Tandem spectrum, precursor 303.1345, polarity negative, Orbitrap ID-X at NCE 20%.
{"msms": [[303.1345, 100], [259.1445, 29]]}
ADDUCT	[M-H]-
FORMULA	C16H20N2O4
NEUTRAL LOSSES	CO2 (carbon dioxide) to 259.1445
SMILES	CCC(=O)Nc1cccc(C(=O)N2CCCC(C(=O)O)C2)c1
